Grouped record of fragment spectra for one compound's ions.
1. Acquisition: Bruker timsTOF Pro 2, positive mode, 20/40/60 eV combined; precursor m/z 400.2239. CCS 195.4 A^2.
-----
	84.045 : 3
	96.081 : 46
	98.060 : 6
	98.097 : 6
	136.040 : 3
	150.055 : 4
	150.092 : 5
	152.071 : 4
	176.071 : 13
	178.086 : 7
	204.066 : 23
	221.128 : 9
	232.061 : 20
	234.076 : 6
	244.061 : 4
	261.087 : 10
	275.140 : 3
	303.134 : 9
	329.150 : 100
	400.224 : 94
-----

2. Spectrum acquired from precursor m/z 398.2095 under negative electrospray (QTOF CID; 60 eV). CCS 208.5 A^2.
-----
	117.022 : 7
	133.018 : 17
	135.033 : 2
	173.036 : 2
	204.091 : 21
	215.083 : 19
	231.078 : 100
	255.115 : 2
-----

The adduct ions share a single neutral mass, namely 399.2166 from 400.2239 as [M+H]+; 399.2168 from 398.2095 as [M-H]-.
1. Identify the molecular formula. C22H29N3O4
2. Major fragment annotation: from the [M+H]+ precursor, 329.150 C18H21N2O4+; 232.061 C12H10NO4+; 204.066 C11H10NO3+; 176.071 C10H10NO2+; 96.081 C6H10N+
3. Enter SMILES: COc1ccc(C(=O)N2CCCC2)cc1NC(=O)C1CC(=O)N(C2CCCC2)C1
